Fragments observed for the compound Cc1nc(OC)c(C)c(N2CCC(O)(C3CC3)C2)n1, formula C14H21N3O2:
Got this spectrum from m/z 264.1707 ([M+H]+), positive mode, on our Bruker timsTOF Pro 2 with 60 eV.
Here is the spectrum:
**strong (30-100%)** 82.0294, 77.0393, 108.0815, 91.0548, 80.0501, 81.0214, 94.0655
**medium (5-30%)** 93.0578, 82.0656, 130.0662, 121.0771, 79.0549, 152.0827, 68.0503, 164.0824, 96.0451, 106.0661, 133.0771, 107.0607, 204.1138
CCS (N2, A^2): 163.4
